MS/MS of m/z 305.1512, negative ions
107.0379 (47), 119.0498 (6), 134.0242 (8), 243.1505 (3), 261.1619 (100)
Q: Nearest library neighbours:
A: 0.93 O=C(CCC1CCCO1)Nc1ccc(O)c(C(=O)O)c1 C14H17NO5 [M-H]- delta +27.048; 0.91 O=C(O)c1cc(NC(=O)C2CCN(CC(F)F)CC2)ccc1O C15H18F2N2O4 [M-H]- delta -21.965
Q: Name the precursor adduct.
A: [M-H]-
Q: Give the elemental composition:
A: C16H22N2O4
Q: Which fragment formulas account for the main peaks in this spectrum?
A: 261.1619 C15H21N2O2-, 243.1505 C15H19N2O-, 134.0242 C7H4NO2-, 119.0498 C8H7O-, 107.0379 C6H5NO-
Q: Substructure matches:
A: carboxylic acid; amide; phenol; tertiary amine; benzene ring; piperidine
Q: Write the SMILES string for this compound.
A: CN1CCCCC1CCC(=O)Nc1ccc(O)c(C(=O)O)c1
Q: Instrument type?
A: Bruker timsTOF Pro 2
Q: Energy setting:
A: 40 eV
Q: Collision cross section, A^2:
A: 175.0
